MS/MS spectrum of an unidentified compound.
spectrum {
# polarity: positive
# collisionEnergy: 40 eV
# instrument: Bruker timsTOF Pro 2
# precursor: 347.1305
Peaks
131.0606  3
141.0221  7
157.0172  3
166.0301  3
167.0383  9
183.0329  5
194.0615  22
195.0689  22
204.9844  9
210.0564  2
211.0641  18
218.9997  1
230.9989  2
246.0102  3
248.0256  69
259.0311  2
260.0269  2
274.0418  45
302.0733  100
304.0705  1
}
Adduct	[M+H]+
Fragments	302.0733 C12H17ClN3O2S+; 274.0418 C10H13ClN3O2S+; 248.0256 C8H11ClN3O2S+; 246.0102 C8H9ClN3O2S+; 141.0221 C6H6ClN2+
Formula	C14H23ClN4O2S
Rdbe	5
Groups	tertiary amine; aniline nitrogen; sulfonamide; pyridine; piperidine; aryl chloride
Smiles	CCNc1ncc(S(=O)(=O)N2CCCC(N(C)C)C2)cc1Cl
Name	3-chloro-5-{[3-(dimethylamino)piperidin-1-yl]sulfonyl}-N-ethylpyridin-2-amine
